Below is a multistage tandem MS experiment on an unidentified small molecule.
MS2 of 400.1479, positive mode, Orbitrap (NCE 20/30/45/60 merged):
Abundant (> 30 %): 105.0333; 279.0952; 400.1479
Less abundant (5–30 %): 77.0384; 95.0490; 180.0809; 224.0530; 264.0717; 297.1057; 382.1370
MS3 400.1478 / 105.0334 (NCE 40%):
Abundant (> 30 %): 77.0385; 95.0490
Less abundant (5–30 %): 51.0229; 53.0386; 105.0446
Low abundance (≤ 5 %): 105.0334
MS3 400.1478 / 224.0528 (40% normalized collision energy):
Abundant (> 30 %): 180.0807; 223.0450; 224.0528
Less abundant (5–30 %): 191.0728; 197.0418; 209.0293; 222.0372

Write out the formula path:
C24H22N3OS+, minus C17H17N3S gives C7H5O+
Adduct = [M+H]+
Formula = C24H21N3OS
Smiles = CCc1nc(-c2cccc(C)c2)c(-c2ccnc(NC(=O)c3ccccc3)c2)s1
